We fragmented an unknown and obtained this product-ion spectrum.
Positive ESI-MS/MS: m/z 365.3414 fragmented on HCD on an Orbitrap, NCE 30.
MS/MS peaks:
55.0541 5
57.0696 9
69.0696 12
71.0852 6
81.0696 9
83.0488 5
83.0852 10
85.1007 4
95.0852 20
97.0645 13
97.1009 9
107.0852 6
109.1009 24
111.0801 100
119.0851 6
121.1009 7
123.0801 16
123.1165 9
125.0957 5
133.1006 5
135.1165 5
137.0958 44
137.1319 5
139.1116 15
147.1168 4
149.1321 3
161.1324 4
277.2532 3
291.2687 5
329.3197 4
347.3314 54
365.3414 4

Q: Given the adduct [M+H]+, what is the neutral mass? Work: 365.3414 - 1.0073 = 364.3341 Da.
Note: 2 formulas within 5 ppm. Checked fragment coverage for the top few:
C24H44O2 0.0 ppm, 95%
C17H41FN6O +4.2 ppm, 6%
Checked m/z 347.3314 again - fits C24H43O+ under C24H44O2, nothing fits under C17H41FN6O.
The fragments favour C24H44O2 (0.0 ppm; RDBE 3).
Sub-formulas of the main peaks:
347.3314 C24H43O+, loss of water (H2O)
137.0958 C9H13O+, loss of C15H32O
111.0801 C7H11O+, loss of C17H34O
109.1009 C8H13+, loss of C16H32O2
95.0852 C7H11+, loss of C17H34O2
For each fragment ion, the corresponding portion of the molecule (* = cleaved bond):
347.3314 *CCCCCCCCCCCCCCCC1=C(C)C(=O)CCC1(C)C
137.0958 *C1=C(C)C(=O)CCC1(C)C
Class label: Fatty Acyls / Fatty alcohols
Compound: tCFA15. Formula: C24H44O2. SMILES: CC1=C(CCCCCCCCCCCCCCCO)C(C)(C)CCC1=O.
